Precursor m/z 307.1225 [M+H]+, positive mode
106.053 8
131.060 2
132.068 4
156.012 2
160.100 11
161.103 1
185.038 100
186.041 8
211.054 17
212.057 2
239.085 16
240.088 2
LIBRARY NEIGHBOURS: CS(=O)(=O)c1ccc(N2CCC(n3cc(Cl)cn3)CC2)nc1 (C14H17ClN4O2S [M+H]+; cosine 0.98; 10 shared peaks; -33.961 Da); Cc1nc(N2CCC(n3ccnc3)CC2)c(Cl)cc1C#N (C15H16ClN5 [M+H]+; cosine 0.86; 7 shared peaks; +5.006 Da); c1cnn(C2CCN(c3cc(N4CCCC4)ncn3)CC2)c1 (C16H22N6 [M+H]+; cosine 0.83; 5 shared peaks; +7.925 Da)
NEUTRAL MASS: 306.1150
FORMULA: C14H18N4O2S
FRAGMENTS: 239.085 C11H15N2O2S+, 211.054 C9H11N2O2S+, 185.038 C7H9N2O2S+
GROUPS: sulfone, pyridine, piperidine, imidazole
NAME: 2-[4-(1H-imidazol-1-yl)piperidin-1-yl]-5-methanesulfonylpyridine
SMILES: CS(=O)(=O)c1ccc(N2CCC(n3ccnc3)CC2)nc1
INSTRUMENT: Bruker timsTOF Pro 2
COLLISION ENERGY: 40 eV
CCS: 162.0
